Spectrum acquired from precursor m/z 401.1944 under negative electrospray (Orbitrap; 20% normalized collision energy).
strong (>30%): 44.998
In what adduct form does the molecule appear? [M+HCOO]-. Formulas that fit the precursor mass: C18H24N6O2 (+0.3 ppm), C16H33ClO6 (-1.0 ppm), C13H27F3N6S (-2.3 ppm), C15H25FN6O3 (-2.9 ppm), C17H28N2O6 (+4.1 ppm); 24 CHNOPSFCl formulas within 5 ppm. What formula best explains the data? C18H24N6O2. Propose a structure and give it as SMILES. n1(C2CCNCC2)cc(C(=O)N(CCC(N)=O)Cc2ccccc2)nn1. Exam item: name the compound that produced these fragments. 3-{N-benzyl-1-[1-(piperidin-4-yl)-1H-1,2,3-triazol-4-yl]formamido}propanamide.
